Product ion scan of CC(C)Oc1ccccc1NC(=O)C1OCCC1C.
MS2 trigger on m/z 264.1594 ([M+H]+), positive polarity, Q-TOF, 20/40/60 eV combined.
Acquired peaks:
short (≤ 5 %): [264.1600 [C15H22NO3+], 108.0448 [C6H6NO+], 92.0502 [C6H6N+], 80.0501 [C5H6N+]]
medium (5–30 %): [152.1074 [C9H14NO+]]
tall (> 30 %): [222.1128 [C12H16NO3+], 110.0606 [C6H8NO+], 85.0655 [C5H9O+]]
Ion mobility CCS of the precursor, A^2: 159.9
